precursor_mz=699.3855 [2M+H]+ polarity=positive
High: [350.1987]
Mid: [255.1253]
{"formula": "C20H23N5O", "fragments": "350.1987 C20H24N5O+, 255.1253 C14H15N4O+", "smiles": "Cc1ccn(C)c1C(=O)Nc1ccc(-c2nnc3n2CCCCC3)cc1", "instrument": "Bruker timsTOF Pro 2", "collision_energy": "60 eV", "ccs": "272.2"}
